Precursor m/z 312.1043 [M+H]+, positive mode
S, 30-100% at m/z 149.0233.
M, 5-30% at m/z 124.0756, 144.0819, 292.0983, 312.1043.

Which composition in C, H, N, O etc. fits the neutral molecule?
C15H15F2NO4
Identify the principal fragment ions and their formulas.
292.0983 C15H15FNO4+; 149.0233 C8H5O3+; 124.0756 C7H10NO+
Parent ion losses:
FH (hydrogen fluoride) to 292.0983
Structure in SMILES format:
O=C(O)c1cccc(C(=O)NCC23OCCCC2C3(F)F)c1
Instrument:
Orbitrap ID-X
Which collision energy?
NCE 15
